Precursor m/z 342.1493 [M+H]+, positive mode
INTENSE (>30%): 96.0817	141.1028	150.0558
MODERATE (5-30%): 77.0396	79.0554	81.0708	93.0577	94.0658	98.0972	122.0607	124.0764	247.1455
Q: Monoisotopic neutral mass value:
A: 341.1409
Q: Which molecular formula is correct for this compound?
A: C15H23N3O4S
Q: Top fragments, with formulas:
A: 150.0558 C8H8NO2+, 141.1028 C7H13N2O+, 96.0817 C6H10N+
Q: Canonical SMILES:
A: CS(=O)(=O)NCC1CCCCN1C(=O)c1noc2c1CCCC2
Q: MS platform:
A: Bruker timsTOF Pro 2
Q: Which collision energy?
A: 60 eV
Q: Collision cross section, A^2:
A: 174.4
